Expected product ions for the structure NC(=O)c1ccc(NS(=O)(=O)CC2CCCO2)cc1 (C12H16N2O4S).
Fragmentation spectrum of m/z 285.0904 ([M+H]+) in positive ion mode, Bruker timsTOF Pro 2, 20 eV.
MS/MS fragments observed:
85.064:95[C5H9O+] 119.063:56 137.061:71 137.072:71[C7H9N2O+] 137.076:100 149.026:41[C5H9O3S+] 204.104:28 285.092:32[C12H17N2O4S+]
